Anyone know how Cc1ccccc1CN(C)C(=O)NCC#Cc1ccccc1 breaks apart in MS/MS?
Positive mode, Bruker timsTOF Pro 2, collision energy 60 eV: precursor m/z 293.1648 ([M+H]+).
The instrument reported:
above 30% of base peak	105.071
5-30%	77.039, 79.055, 103.055
Collision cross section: 171.0
